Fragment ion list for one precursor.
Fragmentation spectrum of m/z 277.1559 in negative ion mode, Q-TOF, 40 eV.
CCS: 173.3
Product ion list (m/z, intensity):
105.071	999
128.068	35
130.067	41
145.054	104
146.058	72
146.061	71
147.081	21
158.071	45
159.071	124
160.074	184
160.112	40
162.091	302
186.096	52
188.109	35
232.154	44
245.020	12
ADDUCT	[M-H]-
FORMULA	C15H22N2O3
SMILES	Cc1ccc(C)c(C(=O)N(CCN(C)C)CC(=O)O)c1
